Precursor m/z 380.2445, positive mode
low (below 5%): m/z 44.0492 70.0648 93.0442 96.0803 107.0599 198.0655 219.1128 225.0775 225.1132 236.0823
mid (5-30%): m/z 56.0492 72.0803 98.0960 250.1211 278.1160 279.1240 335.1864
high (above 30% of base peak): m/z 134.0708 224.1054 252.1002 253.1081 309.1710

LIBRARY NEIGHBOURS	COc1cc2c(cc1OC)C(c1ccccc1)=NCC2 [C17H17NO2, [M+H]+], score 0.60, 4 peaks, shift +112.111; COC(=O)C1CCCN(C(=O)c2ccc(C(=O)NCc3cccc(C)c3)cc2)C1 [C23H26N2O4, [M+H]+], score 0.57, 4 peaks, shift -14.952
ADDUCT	[M+H]+
CANDIDATE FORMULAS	C22H29N5O (0.0 ppm), C19H38FNOS2 (-1.7 ppm), C19H30FN5O2 (-3.0 ppm), C19H35F2NO2S (+4.1 ppm); 13 CHNOPSFCl formulas within 5 ppm
FORMULA	C22H29N5O
FRAGMENTS	309.1710 C18H21N4O+; 278.1160 C16H14N4O+; 253.1081 C14H13N4O+; 252.1002 C14H12N4O+; 98.0960 C6H12N+
SMILES	CCCCOc1ccc(-c2cc3c(N4CCN(CC)CC4)nccn3n2)cc1
NAME	1-[2-(4-BUTOXYPHENYL)PYRAZOLO[1,5-A]PYRAZIN-4-YL]-4-ETHYLPIPERAZINE
INSTRUMENT	Orbitrap ID-X
COLLISION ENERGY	NCE 60
